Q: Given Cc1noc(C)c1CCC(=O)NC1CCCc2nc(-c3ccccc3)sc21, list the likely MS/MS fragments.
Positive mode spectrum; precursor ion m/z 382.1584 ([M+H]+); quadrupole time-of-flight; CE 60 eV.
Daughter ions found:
over 30%:
111.0268 214.0695 [C13H12NS+] 229.0805 [C13H13N2S+] 77.0387 [C6H5+] 104.0499 [C7H6N+] 121.0112 [C7H5S+]
5 to 30%:
67.0543 110.0605 [C6H8NO+]
Ion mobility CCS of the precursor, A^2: 182.8
